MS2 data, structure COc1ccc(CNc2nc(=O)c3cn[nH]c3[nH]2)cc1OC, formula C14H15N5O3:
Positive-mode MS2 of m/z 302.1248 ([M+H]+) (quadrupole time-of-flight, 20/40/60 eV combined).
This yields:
302.124 5 C14H16N5O3+
164.057 4 C6H6N5O+
151.076 100 C9H11O2+
135.044 5 C8H7O2+
107.049 22 C7H7O+
91.055 4 C7H7+
90.046 4 C7H6+
77.038 4 C6H5+
